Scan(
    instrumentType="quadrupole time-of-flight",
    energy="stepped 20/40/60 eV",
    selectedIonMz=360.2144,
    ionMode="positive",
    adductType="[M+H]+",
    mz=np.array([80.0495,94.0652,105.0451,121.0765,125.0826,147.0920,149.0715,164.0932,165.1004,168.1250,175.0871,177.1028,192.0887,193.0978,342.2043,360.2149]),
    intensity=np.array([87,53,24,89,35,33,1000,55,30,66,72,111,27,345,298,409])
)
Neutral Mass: 359.2070
Precursor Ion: C17H26N7O2+
Fragments: 342.2043 C17H24N7O+, 193.0978 C10H13N2O2+, 177.1028 C10H13N2O+, 149.0715 C8H9N2O+, 121.0765 C7H9N2+
Neutral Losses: H2O (water) to 342.2043
Formula: C17H25N7O2
Rdbe: 9
Groups: amide, aniline nitrogen, piperazine, pyrazole
Smiles: Cc1n[nH]c(N2CCN(C(=O)c3c4c(nn3C)C(C)OC(C)C4)CC2)n1
